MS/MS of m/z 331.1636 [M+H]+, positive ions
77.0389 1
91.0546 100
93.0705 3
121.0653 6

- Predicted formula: C16H21F3N2O2
- Proposed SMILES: COc1ccccc1CNC1CCC(C(F)(F)F)N(C(C)=O)C1
- Which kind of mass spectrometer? Bruker timsTOF Pro 2
- CE: 60 eV
- Collision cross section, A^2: 173.5
